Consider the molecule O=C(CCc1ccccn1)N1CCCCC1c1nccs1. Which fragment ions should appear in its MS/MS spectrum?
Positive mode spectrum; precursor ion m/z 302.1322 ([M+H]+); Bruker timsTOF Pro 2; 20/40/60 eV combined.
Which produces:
LARGE [30-100%] at m/z 106.066, 134.061.
MEDIUM [5-30%] at m/z 78.034.
SMALL [0-5%] at m/z 302.132.
